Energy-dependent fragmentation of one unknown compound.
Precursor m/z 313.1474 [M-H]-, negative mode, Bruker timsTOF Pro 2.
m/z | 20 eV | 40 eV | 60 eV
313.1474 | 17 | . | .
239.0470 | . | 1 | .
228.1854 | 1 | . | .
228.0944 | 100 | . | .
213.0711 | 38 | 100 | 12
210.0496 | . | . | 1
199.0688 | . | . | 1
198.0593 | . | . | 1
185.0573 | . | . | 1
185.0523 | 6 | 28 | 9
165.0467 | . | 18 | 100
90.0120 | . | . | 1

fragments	228.0944 C13H11FN3-; 185.0523 C11H6FN2-
formula	C17H19FN4O
smiles	Cc1cc(F)cc2c(N(C)CC(=O)NC(C)C)c(C#N)cnc12
name	2-[(3-cyano-6-fluoro-8-methylquinolin-4-yl)(methyl)amino]-N-(propan-2-yl)acetamide
